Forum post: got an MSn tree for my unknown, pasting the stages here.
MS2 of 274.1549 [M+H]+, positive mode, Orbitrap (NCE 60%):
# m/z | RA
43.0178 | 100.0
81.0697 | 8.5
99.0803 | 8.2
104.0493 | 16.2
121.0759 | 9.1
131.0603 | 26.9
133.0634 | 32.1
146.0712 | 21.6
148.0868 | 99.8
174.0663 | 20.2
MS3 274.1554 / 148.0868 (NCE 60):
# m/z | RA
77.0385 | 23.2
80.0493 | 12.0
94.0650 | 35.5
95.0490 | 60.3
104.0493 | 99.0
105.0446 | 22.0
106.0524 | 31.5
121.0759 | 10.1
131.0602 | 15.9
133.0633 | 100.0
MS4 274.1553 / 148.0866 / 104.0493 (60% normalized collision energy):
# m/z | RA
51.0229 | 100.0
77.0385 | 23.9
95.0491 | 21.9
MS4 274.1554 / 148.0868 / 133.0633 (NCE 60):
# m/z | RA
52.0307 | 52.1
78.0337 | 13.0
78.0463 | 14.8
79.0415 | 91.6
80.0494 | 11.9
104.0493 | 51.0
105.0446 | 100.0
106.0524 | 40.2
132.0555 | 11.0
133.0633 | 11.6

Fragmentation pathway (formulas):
C15H20N3O2+, minus C7H10O2 gives C8H10N3+, minus CH4N2 gives C7H6N+
C15H20N3O2+, minus C7H10O2 gives C8H10N3+, minus CH3 gives C7H7N3+
Formula	C15H19N3O2
Smiles	Cc1cc(NC(=O)C2OC(C)CC2C)cc2[nH]ncc12
Name	3,5-dimethyl-N-(4-methyl-1H-indazol-6-yl)oxolane-2-carboxamide
